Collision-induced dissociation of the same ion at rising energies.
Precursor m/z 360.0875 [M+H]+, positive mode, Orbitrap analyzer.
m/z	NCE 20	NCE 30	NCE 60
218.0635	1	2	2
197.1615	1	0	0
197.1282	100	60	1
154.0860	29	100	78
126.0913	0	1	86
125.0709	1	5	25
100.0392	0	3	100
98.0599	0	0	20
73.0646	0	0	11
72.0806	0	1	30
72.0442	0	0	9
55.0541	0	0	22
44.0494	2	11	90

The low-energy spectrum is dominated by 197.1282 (C10H17N2O2+), the high-energy spectrum by 100.0392 (C4H6NO2+).
FRAGMENTS	197.1282 C10H17N2O2+; 154.0860 C8H12NO2+; 126.0913 C7H12NO+; 125.0709 C6H9N2O+; 100.0392 C4H6NO2+; 98.0599 C5H8NO+; 73.0646 C4H9O+; 72.0806 C4H10N+
FORMULA	C15H19Cl2N3O3
SMILES	CN1CC(C(=O)NC(C)(C)COc2ncc(Cl)cc2Cl)CC1=O
